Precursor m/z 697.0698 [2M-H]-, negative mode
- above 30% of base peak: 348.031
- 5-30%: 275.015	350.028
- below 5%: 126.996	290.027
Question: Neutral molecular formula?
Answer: C13H16ClNO6S
Question: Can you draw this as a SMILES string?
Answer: O=C(O)CNS(=O)(=O)c1cc(Cl)ccc1OCC1CCOC1
Question: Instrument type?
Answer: Bruker timsTOF Pro 2
Question: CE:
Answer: 40 eV
Question: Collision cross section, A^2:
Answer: 238.7
